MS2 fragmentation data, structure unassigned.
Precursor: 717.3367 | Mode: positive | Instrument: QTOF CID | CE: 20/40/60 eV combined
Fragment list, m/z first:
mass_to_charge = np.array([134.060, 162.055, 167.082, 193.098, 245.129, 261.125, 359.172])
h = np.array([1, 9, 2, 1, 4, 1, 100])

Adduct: [2M+H]+
Neutral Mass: 358.1641
Formula: C18H22N4O4
Rdbe: 10
Groups: amide, pyridine, pyrazole
Smiles: CN(C(=O)c1cc(C2CC2)[nH]c(=O)c1)C1COCC1Oc1cnn(C)c1
